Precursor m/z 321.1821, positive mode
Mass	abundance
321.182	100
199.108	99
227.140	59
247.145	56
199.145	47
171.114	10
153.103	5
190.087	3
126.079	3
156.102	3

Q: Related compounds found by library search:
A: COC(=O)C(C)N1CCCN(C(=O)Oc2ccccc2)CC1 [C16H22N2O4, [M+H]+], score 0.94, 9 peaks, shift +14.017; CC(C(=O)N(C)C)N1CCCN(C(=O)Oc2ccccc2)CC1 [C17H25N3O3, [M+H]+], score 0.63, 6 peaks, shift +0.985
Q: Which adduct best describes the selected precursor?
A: [M+H]+
Q: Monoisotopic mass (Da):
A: 320.1736
Q: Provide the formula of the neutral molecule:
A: C17H24N2O4
Q: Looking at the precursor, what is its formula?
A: C17H25N2O4+
Q: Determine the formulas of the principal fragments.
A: 247.145 C14H19N2O2+, 227.140 C11H19N2O3+, 199.145 C10H19N2O2+, 199.108 C9H15N2O3+, 171.114 C8H15N2O2+
Q: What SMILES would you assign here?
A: CCOC(=O)C(C)N1CCCN(C(=O)Oc2ccccc2)CC1
Q: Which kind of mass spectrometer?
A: Bruker timsTOF Pro 2
Q: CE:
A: 20 eV
